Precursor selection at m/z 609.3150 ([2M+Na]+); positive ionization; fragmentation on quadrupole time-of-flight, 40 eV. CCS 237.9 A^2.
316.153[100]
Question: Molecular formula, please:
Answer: C16H23NO4
Question: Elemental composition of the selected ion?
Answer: C32H46N2NaO8+
